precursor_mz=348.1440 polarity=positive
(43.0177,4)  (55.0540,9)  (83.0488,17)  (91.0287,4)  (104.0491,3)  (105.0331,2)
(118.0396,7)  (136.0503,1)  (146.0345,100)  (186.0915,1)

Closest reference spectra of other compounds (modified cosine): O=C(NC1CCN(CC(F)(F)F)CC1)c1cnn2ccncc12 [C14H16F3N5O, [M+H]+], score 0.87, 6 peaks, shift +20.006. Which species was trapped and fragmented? [M+H]+. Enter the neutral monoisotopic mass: 347.1382. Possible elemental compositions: C10H24F2N5O2PS (+3.1 ppm), C13H21F4NO5 (+3.3 ppm), C19H17N5O2 (-4.3 ppm); 32 CHNOPSFCl formulas within 5 ppm. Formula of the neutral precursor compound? C19H17N5O2. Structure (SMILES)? c1(CCNC(=O)c2cnn3ccncc23)nc(-c2ccccc2)oc1C. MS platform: Orbitrap ID-X. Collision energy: NCE 60.
